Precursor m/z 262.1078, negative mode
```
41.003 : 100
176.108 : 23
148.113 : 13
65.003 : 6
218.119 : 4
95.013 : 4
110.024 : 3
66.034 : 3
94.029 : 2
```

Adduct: [M-H]-
Neutral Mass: 263.1158
Candidate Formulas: C8H18N5O3P (+1.3 ppm), C12H19F2NOS (-1.8 ppm), C14H17NO4 (-2.6 ppm), C7H14FN7O3 (+3.3 ppm); 8 CHNOPSFCl formulas within 5 ppm
Formula: C14H17NO4
Precursor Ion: C14H16NO4-
Fragments: 218.119 C13H16NO2-; 176.108 C11H14NO-; 148.113 C10H14N-; 65.003 C4HO-; 41.003 C2HO-
Smiles: O=C(O)c1ccc(C(=O)N2CC3CCCCC3C2)o1
Instrument: Orbitrap ID-X
Collision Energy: NCE 60
